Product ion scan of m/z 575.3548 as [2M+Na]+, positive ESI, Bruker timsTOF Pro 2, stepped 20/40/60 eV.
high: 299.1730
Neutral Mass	276.1838
Formula	C16H24N2O2
